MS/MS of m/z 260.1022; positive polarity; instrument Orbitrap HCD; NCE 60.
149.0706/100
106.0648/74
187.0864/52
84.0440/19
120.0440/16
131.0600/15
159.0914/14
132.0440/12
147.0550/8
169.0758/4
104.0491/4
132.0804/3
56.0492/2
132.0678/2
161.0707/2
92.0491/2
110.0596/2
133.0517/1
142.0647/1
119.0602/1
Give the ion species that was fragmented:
[M+H]+
Formula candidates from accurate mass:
C9H17F3NO2P (+0.1 ppm), C10H17ClF3NO (-0.6 ppm), C13H13N3O3 (-3.0 ppm); 9 CHNOPSFCl formulas within 5 ppm
Which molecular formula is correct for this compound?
C13H13N3O3
Write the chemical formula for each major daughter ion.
187.0864 C11H11N2O+; 159.0914 C10H11N2+; 149.0706 C8H9N2O+; 132.0440 C8H6NO+; 131.0600 C8H7N2+; 120.0440 C7H6NO+; 106.0648 C7H8N+; 84.0440 C4H6NO+
What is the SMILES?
C1(=O)CCC(N2Cc3ccc(N)cc3C2=O)C(=O)N1
